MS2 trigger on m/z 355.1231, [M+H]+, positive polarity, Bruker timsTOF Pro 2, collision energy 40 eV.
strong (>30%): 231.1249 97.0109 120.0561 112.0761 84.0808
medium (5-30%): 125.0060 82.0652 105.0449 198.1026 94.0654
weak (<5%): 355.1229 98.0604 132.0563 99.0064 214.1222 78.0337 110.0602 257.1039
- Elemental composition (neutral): C18H18N4O2S
- Translate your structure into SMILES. O=C(Cc1ccsc1)N1CCC(c2nc(-c3ccccn3)no2)CC1
